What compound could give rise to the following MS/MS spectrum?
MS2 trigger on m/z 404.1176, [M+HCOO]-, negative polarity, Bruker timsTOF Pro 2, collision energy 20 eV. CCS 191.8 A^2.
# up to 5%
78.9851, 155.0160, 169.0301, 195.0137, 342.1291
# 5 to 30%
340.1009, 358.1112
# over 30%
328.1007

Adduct [M+HCOO]- -> M = 404.1176 - 44.9982 = 359.1194 Da
Accurate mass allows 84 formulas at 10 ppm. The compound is C19H21NO4S (+0.7 ppm, 10 rings plus double bonds).
Interpretation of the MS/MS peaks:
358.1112 C19H20NO4S-, loss of formic acid from the adduct (CH2O2)
340.1009 C19H18NO3S-, loss of CH4O3
328.1007 C18H18NO3S-, loss of C2H4O3
195.0137 C9H7O3S-, loss of C11H15NO3
78.9851 CH3O2S-, loss of C19H19NO4
Identified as C1Cc2ccccc2C(CO)N1C(=O)Cc1ccccc1S(C)(=O)=O (molecular formula C19H21NO4S).
